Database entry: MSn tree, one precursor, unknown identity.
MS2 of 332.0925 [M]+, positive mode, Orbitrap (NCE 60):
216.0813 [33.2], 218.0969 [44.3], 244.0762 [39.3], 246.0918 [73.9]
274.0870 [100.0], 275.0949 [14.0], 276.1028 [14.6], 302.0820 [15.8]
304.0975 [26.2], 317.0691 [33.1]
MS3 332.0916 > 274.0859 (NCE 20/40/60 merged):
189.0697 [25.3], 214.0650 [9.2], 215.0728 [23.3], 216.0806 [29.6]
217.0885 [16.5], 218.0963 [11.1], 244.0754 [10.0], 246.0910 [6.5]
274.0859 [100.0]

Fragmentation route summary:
C20H14NO4+ -(C2H2O2)-> C18H12NO2+
What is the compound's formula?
C20H14NO4+
Identify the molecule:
Sanguinarine
Proposed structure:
C[n+]1cc2c3c(ccc2c2ccc4cc5c(cc4c21)OCO5)OCO3
Most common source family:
Papaveraceae
